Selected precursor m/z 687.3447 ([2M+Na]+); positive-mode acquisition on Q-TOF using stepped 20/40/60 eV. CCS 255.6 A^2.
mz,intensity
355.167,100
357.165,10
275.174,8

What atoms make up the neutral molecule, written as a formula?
C15H28N2O4S
Major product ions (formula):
275.174 C14H24N2NaO2+
Unsaturation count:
3
Any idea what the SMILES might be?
CC(C)NC(=O)CCCC(=O)NC1CCCC(S(C)(=O)=O)C1
